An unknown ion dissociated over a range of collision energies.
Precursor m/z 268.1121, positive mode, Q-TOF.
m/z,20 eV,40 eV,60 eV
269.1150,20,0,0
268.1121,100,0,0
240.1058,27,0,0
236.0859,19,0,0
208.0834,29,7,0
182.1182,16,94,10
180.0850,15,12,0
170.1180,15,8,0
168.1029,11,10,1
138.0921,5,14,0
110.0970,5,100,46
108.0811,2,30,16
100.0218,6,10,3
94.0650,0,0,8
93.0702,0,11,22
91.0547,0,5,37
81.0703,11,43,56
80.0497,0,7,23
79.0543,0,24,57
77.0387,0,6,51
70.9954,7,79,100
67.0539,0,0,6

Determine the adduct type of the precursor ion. [M+H]+. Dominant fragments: 236.0859 C11H14N3OS+, 182.1182 C10H16NO2+, 170.1180 C9H16NO2+, 168.1029 C9H14NO2+, 138.0921 C8H12NO+, 110.0970 C7H12N+, 108.0811 C7H10N+, 93.0702 C7H9+. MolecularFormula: C12H17N3O2S. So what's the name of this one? methyl 2-[(1,2,3-thiadiazol-4-yl)methyl]-octahydrocyclopenta[c]pyrrole-3a-carboxylate. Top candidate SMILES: COC(=O)C12CCCC1CN(Cc1csnn1)C2.
